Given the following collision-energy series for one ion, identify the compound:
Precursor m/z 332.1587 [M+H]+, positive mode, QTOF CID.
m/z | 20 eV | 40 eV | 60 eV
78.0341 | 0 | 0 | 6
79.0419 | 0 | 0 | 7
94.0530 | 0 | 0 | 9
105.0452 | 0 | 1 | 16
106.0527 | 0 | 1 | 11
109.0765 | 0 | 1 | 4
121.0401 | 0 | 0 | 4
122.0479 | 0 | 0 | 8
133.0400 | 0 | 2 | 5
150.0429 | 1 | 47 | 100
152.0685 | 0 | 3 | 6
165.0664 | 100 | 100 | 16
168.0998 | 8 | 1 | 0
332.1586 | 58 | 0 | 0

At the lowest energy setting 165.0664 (C8H9N2O2+) is the base peak; at the highest, 150.0429 (C7H6N2O2+) is.
- Which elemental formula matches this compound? C15H20F3N3O2
- Elucidated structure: COc1ncc(C)cc1NC(=O)N1CCC(C(F)(F)F)C1(C)C
- Name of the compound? N-(2-methoxy-5-methylpyridin-3-yl)-2,2-dimethyl-3-(trifluoromethyl)pyrrolidine-1-carboxamide
